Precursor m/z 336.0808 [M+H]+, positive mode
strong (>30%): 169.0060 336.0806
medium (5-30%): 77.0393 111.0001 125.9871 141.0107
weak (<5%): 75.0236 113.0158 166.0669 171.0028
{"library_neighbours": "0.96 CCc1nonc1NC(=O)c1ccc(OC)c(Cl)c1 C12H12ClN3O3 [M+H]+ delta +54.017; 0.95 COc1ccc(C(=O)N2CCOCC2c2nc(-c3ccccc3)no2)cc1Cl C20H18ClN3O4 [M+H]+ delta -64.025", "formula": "C17H15ClFNO3", "fragments": "166.0669 C9H9FNO+; 141.0107 C7H6ClO+; 125.9871 C6H3ClO+; 111.0001 C6H4Cl+", "smiles": "COc1ccc(C(=O)N2CC(C)Oc3cc(F)ccc32)cc1Cl", "instrument": "Bruker timsTOF Pro 2", "collision_energy": "stepped 20/40/60 eV", "ccs": "175.3"}
